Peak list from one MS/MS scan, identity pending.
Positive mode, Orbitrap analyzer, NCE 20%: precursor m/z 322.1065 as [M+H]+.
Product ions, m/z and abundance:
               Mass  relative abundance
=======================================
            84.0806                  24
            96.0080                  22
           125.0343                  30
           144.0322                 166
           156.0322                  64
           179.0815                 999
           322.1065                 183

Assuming [M+H]+, subtracting the adduct gives 322.1065 - 1.0073 = 321.0992 Da for the neutral.
Accurate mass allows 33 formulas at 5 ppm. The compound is C14H16ClN5O2 (-0.1 ppm, 9 rings plus double bonds).
Fragment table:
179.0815 C9H11N2O2+, loss of C5H6ClN3
156.0322 C6H7ClN3+, loss of C8H10N2O2
144.0322 C5H7ClN3+, loss of C9H10N2O2
So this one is 5-chloro-N-methyl-N-[1-(1,2-oxazole-5-carbonyl)piperidin-4-yl]pyrimidin-2-amine, C14H16ClN5O2, with SMILES C1CC(N(C)c2ncc(Cl)cn2)CCN1C(=O)c1ccno1.
